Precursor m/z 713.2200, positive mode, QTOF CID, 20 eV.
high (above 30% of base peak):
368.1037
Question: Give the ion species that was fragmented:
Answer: [2M+Na]+
Question: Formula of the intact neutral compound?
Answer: C17H19N3O3S
Question: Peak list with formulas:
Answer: 368.1037 C17H19N3NaO3S+
